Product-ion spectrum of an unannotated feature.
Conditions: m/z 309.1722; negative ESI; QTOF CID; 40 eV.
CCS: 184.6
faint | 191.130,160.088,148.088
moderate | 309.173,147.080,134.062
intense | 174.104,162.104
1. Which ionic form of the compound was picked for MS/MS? [M-H]-
2. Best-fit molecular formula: C18H22N4O
3. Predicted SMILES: Cc1ccccc1C(=O)N1CCC(c2n[nH]c(C3CC3)n2)CC1
4. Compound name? 4-(5-cyclopropyl-1H-1,2,4-triazol-3-yl)-1-(2-methylbenzoyl)piperidine
